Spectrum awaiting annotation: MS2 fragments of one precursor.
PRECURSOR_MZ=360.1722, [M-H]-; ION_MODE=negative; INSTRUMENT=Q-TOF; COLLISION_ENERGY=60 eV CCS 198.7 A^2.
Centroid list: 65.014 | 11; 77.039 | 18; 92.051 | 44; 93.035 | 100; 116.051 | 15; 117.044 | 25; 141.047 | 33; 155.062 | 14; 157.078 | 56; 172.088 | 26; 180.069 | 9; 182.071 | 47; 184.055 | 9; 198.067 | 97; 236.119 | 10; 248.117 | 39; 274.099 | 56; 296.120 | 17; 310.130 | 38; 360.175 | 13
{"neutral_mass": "361.1790", "precursor_ion": "C22H22N3O2-", "formula": "C22H23N3O2", "rdbe": "13", "groups": "amide, benzene ring, pyrazole", "smiles": "Cc1ccc(-c2cc(NC(=O)C3CCOCC3)n(-c3ccccc3)n2)cc1"}
